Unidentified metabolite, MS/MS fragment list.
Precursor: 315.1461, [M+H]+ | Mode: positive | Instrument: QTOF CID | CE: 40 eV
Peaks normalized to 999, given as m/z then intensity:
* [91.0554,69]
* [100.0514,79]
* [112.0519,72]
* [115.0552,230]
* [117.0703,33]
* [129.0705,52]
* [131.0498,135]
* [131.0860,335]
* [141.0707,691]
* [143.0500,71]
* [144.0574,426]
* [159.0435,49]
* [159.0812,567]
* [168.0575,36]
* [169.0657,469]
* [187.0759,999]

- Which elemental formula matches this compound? C16H18N4O3
- Proposed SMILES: Nc1noc(CCNC(=O)C2CC23CCOc2ccccc23)n1
